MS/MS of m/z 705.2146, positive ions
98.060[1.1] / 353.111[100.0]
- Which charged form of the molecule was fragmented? [2M+H]+
- MONOISOTOPIC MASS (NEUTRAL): 352.1035
- From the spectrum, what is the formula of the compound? C17H15F3N2O3
- Report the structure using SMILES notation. CN1CC(NC(=O)c2ccc(-c3cccc(C(F)(F)F)c3)o2)CC1=O
- Record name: N-(1-methyl-5-oxopyrrolidin-3-yl)-5-[3-(trifluoromethyl)phenyl]furan-2-carboxamide
- Instrument: Bruker timsTOF Pro 2
- CE: 20 eV
- CCS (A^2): 244.0
